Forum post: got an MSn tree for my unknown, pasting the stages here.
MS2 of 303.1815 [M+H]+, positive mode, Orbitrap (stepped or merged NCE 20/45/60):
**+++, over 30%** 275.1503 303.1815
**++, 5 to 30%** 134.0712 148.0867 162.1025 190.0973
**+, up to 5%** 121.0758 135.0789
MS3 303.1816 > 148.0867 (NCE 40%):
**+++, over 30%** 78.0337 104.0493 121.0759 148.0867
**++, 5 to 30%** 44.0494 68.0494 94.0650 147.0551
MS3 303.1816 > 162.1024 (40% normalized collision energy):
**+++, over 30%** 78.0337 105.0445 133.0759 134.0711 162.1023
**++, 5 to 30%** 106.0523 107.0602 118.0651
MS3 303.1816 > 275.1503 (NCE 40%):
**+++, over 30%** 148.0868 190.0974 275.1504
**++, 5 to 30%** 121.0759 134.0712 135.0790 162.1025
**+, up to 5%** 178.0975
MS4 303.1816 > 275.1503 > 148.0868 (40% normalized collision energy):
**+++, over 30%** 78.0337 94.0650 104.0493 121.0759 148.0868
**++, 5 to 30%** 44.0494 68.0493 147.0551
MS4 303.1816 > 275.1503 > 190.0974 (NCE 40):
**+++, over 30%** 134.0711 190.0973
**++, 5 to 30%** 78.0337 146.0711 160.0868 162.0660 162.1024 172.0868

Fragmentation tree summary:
C16H23N4O2+ -(C8H13NO2)-> C8H10N3+
C16H23N4O2+ -(C7H11NO2)-> C9H12N3+
C16H23N4O2+ -(C2H4)-> C14H19N4O2+ -(C6H9NO2)-> C8H10N3+
C16H23N4O2+ -(C2H4)-> C14H19N4O2+ -(C4H7NO)-> C10H12N3O+
Formula	C16H22N4O2
Smiles	O=C(NC1CC1)C1CN(c2cc(C3CCC3)ncn2)CCO1
